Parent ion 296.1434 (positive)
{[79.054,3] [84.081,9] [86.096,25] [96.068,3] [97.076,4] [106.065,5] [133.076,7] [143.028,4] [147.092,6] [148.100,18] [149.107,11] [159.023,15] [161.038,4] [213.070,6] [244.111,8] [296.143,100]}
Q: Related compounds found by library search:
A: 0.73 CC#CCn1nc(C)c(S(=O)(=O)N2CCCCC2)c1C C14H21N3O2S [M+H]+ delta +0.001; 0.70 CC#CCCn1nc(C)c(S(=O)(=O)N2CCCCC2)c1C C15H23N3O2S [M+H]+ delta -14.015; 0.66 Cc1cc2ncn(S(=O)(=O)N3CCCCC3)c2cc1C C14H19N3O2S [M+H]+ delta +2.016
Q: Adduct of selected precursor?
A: [M+H]+
Q: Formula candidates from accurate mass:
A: C14H18F5N (+0.6 ppm), C14H21N3O2S (+2.3 ppm), C13H23ClFNO3 (+3.6 ppm), C13H26ClNO2S (-3.9 ppm), C6H17F4N7O2 (-6.3 ppm); 23 CHNOPSFCl formulas within 10 ppm
Q: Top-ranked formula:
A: C14H21N3O2S
Q: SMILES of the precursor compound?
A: CC#CCn1nc(C)c(S(=O)(=O)N(CC)C2CC2)c1C
Q: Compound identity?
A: 1-(but-2-yn-1-yl)-N-cyclopropyl-N-ethyl-3,5-dimethyl-1H-pyrazole-4-sulfonamide
Q: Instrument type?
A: Bruker timsTOF Pro 2
Q: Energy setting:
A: 20/40/60 eV combined
Q: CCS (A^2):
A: 167.7
